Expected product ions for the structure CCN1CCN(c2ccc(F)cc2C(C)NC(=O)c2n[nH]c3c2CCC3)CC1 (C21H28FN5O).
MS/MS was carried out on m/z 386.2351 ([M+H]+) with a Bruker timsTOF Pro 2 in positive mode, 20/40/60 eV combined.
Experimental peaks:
No.,ProductMz,height
1,386.236,100
2,235.161,96
3,206.122,34
4,178.102,52
5,162.072,14
6,150.072,12
7,135.055,33
8,84.081,42
